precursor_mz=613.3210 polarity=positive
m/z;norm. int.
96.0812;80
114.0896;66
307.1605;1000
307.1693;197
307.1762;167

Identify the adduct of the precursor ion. [2M+H]+. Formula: C14H21F3N2O2. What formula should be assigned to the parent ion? C28H43F6N4O4+. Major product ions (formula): 114.0896 C6H12NO+; 96.0812 C6H10N+. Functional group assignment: urea; trifluoromethyl. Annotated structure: O=C(NC1CCCC(C(F)(F)F)C1)NC1CC2CCC1O2. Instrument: Bruker timsTOF Pro 2. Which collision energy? 20 eV. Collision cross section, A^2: 245.6.
